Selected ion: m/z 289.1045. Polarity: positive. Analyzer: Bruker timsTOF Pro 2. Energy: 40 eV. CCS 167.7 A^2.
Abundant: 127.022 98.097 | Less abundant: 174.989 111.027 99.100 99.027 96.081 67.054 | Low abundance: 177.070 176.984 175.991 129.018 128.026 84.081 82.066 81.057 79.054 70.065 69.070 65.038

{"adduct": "[M+H]+", "formula": "C12H20N2O2S2", "smiles": "Cc1cc(S(=O)(=O)NCC2CCNCC2)sc1C"}
